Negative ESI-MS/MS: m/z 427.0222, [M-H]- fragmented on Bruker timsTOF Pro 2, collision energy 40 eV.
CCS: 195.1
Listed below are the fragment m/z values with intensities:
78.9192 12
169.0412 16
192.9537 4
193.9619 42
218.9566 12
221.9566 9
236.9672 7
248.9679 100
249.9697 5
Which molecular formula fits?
C19H14BrFN4O2
Detected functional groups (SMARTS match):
amide; benzene ring; indole; aryl fluoride; aryl bromide
Proposed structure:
O=C(NCc1nc(Cc2ccccc2F)no1)c1cc2cc(Br)ccc2[nH]1
